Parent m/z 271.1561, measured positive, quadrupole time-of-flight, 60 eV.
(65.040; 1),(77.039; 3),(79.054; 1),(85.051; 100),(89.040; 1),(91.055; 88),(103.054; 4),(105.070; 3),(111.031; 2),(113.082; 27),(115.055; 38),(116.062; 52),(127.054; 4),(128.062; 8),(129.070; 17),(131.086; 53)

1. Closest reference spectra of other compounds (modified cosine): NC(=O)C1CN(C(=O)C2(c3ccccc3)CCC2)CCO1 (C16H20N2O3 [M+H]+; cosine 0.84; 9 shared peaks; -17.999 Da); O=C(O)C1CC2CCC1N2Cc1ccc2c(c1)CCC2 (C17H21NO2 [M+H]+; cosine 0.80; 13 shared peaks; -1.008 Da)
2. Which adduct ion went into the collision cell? [M+H]+
3. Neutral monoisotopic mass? 270.1481
4. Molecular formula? C15H18N4O
5. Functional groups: amide; benzene ring
6. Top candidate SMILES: CCn1cnnc1NC(=O)Cc1ccc2c(c1)CCC2
